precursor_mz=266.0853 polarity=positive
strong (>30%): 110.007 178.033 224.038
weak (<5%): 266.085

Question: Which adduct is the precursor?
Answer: [M+H]+
Question: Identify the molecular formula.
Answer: C13H15NO3S
Question: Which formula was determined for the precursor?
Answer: C13H16NO3S+
Question: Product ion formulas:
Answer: 224.038 C10H10NO3S+; 178.033 C9H8NOS+
Question: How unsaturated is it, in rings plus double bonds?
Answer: 7
Question: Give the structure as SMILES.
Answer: Cc1oc(-c2cccs2)nc1CC(=O)OC(C)C
Question: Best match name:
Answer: propan-2-yl 2-[5-methyl-2-(thiophen-2-yl)-1,3-oxazol-4-yl]acetate
Question: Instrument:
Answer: Bruker timsTOF Pro 2
Question: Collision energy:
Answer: 20/40/60 eV combined
Question: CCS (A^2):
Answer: 161.5
